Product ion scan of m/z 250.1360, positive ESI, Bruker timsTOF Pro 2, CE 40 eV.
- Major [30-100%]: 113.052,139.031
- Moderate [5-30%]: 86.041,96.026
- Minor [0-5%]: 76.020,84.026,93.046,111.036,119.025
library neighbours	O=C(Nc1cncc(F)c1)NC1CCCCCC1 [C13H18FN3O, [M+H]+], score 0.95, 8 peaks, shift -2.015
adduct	[M+H]+
candidate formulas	C15H20ClN (+1.2 ppm), C13H16FN3O (+3.9 ppm), C8H16F5N3 (+9.2 ppm); 9 CHNOPSFCl formulas within 10 ppm
formula	C13H16FN3O
fragments	139.031 C6H4FN2O+; 113.052 C5H6FN2+; 96.026 C5H3FN+
rdbe	7
smiles	O=C(Nc1cncc(F)c1)N1CCC12CCCC2
